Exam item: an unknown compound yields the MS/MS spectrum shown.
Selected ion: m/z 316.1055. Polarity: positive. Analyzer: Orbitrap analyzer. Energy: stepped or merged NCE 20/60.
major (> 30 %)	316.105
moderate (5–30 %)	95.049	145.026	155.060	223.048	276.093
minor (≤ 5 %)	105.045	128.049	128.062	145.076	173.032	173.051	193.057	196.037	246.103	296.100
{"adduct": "[M+H]+", "formula": "C17H12F3N3", "groups": "aniline nitrogen, benzene ring, trifluoromethyl", "smiles": "FC(F)(F)c1cccc(Nc2ccc(-c3ccccc3)nn2)c1"}
